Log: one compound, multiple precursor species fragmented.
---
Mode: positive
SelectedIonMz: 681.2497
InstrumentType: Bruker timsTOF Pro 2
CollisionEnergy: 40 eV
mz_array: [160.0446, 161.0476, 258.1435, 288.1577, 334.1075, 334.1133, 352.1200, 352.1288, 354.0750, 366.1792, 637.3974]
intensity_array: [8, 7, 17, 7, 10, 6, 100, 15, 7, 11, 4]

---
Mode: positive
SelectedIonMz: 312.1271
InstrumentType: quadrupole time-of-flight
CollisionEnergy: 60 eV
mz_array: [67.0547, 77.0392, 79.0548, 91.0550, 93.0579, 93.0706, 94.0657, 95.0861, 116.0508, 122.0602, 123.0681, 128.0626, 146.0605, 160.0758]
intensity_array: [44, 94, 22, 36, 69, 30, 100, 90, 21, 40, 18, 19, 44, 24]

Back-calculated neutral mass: 329.1302 from 681.2497 as [2M+Na]+; 329.1304 from 312.1271 as [M+H-H2O]+.
1. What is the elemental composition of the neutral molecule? C15H23NO5S
2. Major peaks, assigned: from the [2M+Na]+ precursor, 352.1200 C15H23NNaO5S+; 160.0446 C6H10NO2S+
3. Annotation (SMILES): COC(CS(=O)(=O)Nc1c(O)cccc1CO)C1CCCC1
